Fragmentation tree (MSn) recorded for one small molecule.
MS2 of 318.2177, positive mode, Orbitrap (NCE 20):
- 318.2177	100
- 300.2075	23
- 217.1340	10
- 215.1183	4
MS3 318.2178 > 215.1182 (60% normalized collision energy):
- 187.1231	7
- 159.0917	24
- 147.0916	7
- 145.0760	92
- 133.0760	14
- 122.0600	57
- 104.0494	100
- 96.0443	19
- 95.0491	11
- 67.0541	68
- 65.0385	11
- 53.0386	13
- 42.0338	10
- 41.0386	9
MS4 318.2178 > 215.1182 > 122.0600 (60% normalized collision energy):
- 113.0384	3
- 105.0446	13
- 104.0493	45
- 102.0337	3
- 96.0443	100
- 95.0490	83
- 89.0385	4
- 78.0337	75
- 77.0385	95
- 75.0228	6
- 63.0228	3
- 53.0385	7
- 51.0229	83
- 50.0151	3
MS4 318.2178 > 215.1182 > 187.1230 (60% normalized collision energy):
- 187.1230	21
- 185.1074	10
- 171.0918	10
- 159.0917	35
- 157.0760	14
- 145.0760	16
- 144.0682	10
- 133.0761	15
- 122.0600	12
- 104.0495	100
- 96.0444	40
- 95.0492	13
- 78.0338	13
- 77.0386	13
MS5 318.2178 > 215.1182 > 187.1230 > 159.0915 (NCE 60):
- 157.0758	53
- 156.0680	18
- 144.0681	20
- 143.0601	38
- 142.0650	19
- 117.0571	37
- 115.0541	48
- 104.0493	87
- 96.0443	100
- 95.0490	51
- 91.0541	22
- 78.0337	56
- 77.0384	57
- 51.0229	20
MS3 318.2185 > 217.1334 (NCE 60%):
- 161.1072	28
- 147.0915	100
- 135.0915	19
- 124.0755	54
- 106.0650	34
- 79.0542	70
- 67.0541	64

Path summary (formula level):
C18H28N3O2+ -(C5H13NO)-> C13H15N2O+ -(C6H7N)-> C7H8NO+
C18H28N3O2+ -(C5H13NO)-> C13H15N2O+ -(CO)-> C12H15N2+ -(C2H4)-> C10H11N2+
C18H28N3O2+ -(C5H11NO)-> C13H17N2O+
- which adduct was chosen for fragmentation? [M+H]+
- Molecular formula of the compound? C18H27N3O2
- Structure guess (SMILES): C1CN(c2cccc(C(C)O)n2)CCC1C(=O)N1CCCCC1
